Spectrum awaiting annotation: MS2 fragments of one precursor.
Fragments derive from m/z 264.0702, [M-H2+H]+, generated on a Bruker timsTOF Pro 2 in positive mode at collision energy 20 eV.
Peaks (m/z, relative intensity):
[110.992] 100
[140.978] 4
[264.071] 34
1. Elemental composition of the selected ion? C13H14NO3S+
2. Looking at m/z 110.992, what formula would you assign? C5H3OS+
3. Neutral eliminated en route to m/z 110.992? C8H11NO2
4. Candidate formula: C13H15NO3S
5. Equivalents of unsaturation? 7
6. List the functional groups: amide; methoxy; furan; thiophene
7. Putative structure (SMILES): c1ccsc1C(=O)NC(COC)c1ccc(C)o1
